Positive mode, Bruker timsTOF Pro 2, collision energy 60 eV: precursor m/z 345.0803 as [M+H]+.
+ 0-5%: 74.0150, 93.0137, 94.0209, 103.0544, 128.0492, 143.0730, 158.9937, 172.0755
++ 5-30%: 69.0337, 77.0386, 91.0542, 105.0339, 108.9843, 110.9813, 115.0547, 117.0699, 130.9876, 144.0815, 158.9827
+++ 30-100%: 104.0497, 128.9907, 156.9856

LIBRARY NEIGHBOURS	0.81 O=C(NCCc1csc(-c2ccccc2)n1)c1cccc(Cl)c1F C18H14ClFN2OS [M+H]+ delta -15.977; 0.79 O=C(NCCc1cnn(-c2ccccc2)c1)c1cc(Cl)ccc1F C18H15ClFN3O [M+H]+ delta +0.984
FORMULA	C18H14ClFN2O2
FRAGMENTS	156.9856 C7H3ClFO+, 128.9907 C6H3ClF+, 108.9843 C6H2Cl+, 105.0339 C7H5O+, 77.0386 C6H5+
DIAGNOSTIC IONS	105.0339 = benzoyl, 77.0386 = phenyl
SMILES	O=C(NCCc1coc(-c2ccccc2)n1)c1cccc(Cl)c1F
